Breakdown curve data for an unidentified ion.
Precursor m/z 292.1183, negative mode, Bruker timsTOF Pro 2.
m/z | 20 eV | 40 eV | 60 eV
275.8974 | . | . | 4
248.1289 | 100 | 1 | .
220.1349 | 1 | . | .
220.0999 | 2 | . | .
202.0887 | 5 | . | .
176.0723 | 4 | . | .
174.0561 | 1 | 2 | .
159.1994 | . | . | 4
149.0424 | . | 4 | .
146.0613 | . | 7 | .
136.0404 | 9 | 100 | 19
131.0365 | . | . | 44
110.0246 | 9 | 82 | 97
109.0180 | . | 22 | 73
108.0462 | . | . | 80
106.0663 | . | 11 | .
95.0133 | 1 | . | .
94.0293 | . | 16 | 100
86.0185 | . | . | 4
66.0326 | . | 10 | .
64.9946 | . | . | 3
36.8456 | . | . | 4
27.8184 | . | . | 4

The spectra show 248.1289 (C14H18NO3-) as the strongest signal at low energy, with 94.0293 (C5H4NO-) taking its place at high energy.
Question: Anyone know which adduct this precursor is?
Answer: [M-H]-
Question: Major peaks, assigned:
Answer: 248.1289 C14H18NO3-, 136.0404 C7H6NO2-, 110.0246 C5H4NO2-, 109.0180 C5H3NO2-, 108.0462 C6H6NO-, 106.0663 C7H8N-, 94.0293 C5H4NO-
Question: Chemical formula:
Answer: C15H19NO5
Question: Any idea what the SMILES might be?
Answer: CCOC1CC(NC(=O)c2ccc(C(=O)O)o2)C12CCC2
